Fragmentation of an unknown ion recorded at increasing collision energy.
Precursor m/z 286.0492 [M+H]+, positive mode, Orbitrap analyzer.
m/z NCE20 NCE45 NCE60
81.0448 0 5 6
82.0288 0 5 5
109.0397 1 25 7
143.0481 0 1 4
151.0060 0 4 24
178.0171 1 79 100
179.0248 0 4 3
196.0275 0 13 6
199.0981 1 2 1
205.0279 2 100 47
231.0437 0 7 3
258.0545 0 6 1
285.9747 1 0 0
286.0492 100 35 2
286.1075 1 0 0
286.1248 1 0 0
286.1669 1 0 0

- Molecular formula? C13H8ClN5O
- Any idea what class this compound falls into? Diazanaphthalenes / Benzodiazines
- Deduced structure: Nc1nc2ccc(Cl)cc2c2nc(-c3ccco3)nn12
